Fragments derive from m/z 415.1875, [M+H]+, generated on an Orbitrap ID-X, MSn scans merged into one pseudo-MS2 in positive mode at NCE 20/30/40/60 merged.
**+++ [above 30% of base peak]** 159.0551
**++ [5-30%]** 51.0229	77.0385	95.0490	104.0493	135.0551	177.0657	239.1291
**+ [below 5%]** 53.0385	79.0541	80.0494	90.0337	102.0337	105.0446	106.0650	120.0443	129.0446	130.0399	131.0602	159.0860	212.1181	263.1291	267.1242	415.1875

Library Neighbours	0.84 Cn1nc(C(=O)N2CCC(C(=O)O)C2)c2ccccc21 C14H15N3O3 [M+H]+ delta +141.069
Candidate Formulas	C23H22N6O2 (-0.5 ppm), C14H28ClFN6O5 (+2.1 ppm), C14H31ClN6O4S (-3.3 ppm), C11H25F2N10O3P (-3.5 ppm); 68 CHNOPSFCl formulas within 5 ppm
Formula	C23H22N6O2
Fragments	177.0657 C9H9N2O2+, 159.0551 C9H7N2O+, 135.0551 C7H7N2O+, 104.0493 C7H6N+, 77.0385 C6H5+
Smiles	c1ccc2c(c1)c(C(=O)Nc1ccc(NC(=O)c3cnn4c3CCC4)c(C)c1)nn2C
